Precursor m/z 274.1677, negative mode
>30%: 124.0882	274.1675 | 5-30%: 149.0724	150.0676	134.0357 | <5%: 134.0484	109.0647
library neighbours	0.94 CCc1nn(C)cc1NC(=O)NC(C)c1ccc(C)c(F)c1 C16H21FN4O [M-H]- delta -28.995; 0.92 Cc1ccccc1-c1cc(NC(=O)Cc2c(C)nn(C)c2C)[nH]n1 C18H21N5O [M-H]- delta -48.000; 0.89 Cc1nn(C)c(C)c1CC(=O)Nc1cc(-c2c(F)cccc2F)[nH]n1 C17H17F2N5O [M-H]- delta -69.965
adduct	[M-H]-
candidate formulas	C14H21N5O (+1.3 ppm), C11H22FN5O2 (-2.8 ppm), C14H29NS2 (+3.0 ppm), C12H26N3O2P (-4.7 ppm); 7 CHNOPSFCl formulas within 10 ppm
formula	C14H21N5O
smiles	Cc1nn(C)c(C)c1CC(=O)Nc1cc(C(C)C)n[nH]1
instrument	Bruker timsTOF Pro 2
collision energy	20/40/60 eV combined
ccs	175.6
